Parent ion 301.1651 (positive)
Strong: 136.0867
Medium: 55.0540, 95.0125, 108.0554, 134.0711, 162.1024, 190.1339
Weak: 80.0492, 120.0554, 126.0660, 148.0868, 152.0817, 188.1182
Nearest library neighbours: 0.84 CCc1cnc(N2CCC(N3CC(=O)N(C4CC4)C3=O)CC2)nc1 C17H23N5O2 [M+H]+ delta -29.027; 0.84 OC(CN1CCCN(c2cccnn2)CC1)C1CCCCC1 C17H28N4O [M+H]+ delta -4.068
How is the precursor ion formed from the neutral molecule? [M+H]+
Identify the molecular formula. C16H20N4O2
Parent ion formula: C16H21N4O2+
Which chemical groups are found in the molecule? amide, piperidine, furan, pyrazole
Putative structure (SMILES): c1ccc(C(=O)NC2CCN(c3cc(C4CC4)[nH]n3)CC2)o1
Instrument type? Orbitrap ID-X
CE: NCE 60%
